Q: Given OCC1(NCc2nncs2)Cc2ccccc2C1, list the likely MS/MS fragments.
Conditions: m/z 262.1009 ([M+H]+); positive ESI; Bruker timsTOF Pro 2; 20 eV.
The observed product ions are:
S over 30%: 129.070 [C10H9+] 176.108 [C11H14NO+]. M 5 to 30%: 87.001 [C2H3N2S+] 116.028 [C3H6N3S+] 117.070 [C9H9+] 147.081 [C10H11O+]. W up to 5%: 262.102 [C13H16N3OS+].
CCS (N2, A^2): 157.8
